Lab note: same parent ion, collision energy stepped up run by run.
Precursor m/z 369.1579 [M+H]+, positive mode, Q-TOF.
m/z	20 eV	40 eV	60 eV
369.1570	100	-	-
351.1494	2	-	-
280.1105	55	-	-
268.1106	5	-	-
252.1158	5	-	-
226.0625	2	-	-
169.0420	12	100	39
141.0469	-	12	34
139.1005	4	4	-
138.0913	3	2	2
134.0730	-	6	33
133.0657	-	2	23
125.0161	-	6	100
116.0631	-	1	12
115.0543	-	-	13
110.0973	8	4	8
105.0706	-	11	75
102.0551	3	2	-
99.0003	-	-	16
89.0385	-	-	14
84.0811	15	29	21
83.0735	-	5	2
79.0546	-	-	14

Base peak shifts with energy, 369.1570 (C18H26ClN2O4+) first, then 125.0161 (C7H6Cl+) at the top of the ramp.
- Give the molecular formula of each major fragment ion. 280.1105 C15H19ClNO2+; 169.0420 C9H10ClO+; 141.0469 C8H10Cl+; 133.0657 C9H9O+; 125.0161 C7H6Cl+; 116.0631 C9H8+; 115.0543 C9H7+; 105.0706 C8H9+
- Formula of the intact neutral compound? C18H25ClN2O4
- Please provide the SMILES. Cc1ccc(Cl)c(OC(C)C(=O)N2CCC(N(C)CC(=O)O)CC2)c1
